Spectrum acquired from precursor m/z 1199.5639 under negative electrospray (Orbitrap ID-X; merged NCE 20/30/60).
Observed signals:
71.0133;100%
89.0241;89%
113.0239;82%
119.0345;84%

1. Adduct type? [M+Cl]-
2. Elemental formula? C56H92O25
3. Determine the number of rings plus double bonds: 11
4. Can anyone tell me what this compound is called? Glyco-diosgenin
5. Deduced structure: OC1C(OC2C(CO)OC(OCC(CCOC3CCC4(C)C(=CCC5C4CCC4(C)C5CC5OC6(CCC(C)CO6)C(C)C54)C3)COC3OC(CO)C(OC4OC(CO)C(O)C(O)C4O)C(O)C3O)C(O)C2O)OC(CO)C(O)C1O
